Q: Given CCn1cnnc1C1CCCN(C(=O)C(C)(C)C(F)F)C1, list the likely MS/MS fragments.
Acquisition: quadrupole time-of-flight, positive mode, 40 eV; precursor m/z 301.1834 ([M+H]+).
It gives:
(65.0194,71)
(73.0445,6)
(93.0512,67)
(112.0869,8)
(121.0460,5)
(124.0870,39)
(136.0871,16)
(138.1027,3)
(150.1032,13)
(152.1187,100)
(164.1188,28)
(179.1292,7)
(181.1452,43)
(207.1244,14)
(301.1833,29)
